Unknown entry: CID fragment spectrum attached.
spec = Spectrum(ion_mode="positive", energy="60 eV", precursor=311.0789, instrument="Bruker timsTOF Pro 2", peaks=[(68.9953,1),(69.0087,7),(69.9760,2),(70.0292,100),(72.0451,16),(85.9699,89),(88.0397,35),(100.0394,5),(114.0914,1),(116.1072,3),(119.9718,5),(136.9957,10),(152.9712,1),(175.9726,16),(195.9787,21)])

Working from [M+H]+: M = 311.0789 - 1.0073 = 310.0716 Da.
Even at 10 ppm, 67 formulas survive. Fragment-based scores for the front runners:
C11H17F2N2O2PS -0.1 ppm, 100%
C10H13F3N4O2S +1.6 ppm, 100%
C8H16ClN6O3P +2.0 ppm, 99%
C13H12F2N4OS +5.3 ppm, 96%
Rather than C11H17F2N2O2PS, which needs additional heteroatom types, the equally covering C10H13F3N4O2S is selected (+1.6 ppm, RDBE 5).
Product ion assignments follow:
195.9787 C4HF3N3OS+, loss of C6H13NO
175.9726 C4F2N3OS+, loss of C6H14FNO
100.0394 C4H6NO2+, loss of C6H8F3N3S
88.0397 C3H6NO2+, loss of C7H8F3N3S
72.0451 C3H6NO+, loss of C7H8F3N3OS
70.0292 C3H4NO+, loss of C7H10F3N3OS
69.0087 C2HN2O+, loss of C8H13F3N2OS
Top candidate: 3-ethyl-N-[5-(trifluoromethyl)-1,3,4-thiadiazol-2-yl]morpholine-4-carboxamide, C10H13F3N4O2S, SMILES CCC1COCCN1C(=O)Nc1nnc(C(F)(F)F)s1
Closely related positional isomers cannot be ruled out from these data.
